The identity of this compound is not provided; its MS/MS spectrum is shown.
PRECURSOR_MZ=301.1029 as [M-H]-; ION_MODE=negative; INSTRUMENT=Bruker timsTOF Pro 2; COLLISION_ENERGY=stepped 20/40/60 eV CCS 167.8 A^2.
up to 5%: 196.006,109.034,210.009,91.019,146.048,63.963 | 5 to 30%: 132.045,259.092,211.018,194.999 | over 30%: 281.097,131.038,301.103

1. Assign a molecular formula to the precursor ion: C13H18FN2O3S-
2. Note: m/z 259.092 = C11H16FN2O2S-
3. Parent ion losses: FH (hydrogen fluoride) to 281.097; C2H2O (ketene) to 259.092
4. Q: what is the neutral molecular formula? C13H19FN2O3S
5. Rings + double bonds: 5
6. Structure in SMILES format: CCC(C)(C)NS(=O)(=O)c1ccc(F)c(NC(C)=O)c1
